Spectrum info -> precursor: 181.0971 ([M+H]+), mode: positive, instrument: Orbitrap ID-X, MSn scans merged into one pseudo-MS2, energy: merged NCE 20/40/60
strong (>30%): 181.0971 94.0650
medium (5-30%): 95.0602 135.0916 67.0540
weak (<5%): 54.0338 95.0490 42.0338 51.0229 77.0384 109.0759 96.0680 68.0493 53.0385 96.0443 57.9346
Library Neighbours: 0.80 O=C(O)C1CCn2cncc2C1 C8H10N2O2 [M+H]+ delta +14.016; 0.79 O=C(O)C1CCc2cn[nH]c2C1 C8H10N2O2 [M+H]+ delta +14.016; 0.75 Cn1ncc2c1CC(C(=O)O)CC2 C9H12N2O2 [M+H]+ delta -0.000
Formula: C9H12N2O2
Groups: carboxylic acid; imidazole
Smiles: C1CC(C(=O)O)Cc2cnc(C)n21
